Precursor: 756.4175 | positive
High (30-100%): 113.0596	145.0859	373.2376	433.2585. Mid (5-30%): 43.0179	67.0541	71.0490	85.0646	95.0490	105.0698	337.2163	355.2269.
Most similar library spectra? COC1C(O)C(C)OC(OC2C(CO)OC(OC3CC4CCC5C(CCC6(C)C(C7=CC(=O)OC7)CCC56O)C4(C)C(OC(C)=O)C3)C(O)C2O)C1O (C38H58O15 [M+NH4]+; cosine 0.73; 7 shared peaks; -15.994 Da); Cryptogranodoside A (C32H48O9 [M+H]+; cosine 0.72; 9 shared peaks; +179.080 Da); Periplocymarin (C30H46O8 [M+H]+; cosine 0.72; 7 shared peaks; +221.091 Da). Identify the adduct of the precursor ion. [M+NH4]+. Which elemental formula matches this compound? C38H58O14. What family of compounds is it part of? Lipids and lipid-like molecules > Steroids and steroid derivatives > Steroid lactones. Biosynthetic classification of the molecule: Terpenoids > Steroids. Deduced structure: COC1CC(OC2CCC3(C)C(CCC4C3CCC3(C)C(C5=CC(=O)OC5)C(OC(C)=O)CC43O)C2)OC(C)C1OC1OC(CO)C(O)C(O)C1O. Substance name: Urechitoxin. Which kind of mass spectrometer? Orbitrap ID-X, MSn scans merged into one pseudo-MS2. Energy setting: stepped or merged NCE 15/20/40/60.
